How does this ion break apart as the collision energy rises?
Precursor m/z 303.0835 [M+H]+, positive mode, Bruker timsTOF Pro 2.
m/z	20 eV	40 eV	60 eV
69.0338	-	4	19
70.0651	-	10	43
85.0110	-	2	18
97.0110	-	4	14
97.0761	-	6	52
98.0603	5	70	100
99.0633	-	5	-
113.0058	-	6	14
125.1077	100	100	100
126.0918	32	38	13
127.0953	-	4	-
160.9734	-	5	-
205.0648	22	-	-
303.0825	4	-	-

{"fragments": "205.0648 C7H13N2O3S+; 126.0918 C7H12NO+; 125.1077 C7H13N2+; 98.0603 C5H8NO+; 97.0761 C5H9N2+; 97.0110 C5H5S+; 85.0110 C4H5S+; 70.0651 C4H8N+", "formula": "C12H18N2O3S2", "smiles": "Cc1ccc(S(=O)(=O)NCCCN2CCCC2=O)s1"}
